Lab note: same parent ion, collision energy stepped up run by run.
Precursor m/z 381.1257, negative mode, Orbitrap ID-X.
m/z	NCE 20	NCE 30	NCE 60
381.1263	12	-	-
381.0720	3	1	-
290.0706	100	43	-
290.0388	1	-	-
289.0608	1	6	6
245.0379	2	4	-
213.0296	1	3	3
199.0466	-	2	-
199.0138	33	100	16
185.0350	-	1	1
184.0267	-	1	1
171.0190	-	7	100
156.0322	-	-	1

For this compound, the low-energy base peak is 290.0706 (C17H10N2O3-) and the high-energy base peak is 171.0190 (C9H3N2O2-).
- Note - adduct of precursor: [M-H]-
- Major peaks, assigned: 290.0706 C17H10N2O3-, 199.0138 C10H3N2O3-, 171.0190 C9H3N2O2-
- Molecular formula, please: C24H18N2O3
- Annotated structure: c1[nH]c2cc(OCc3ccccc3)c(OCc3ccccc3)cc2c(=O)c1C#N
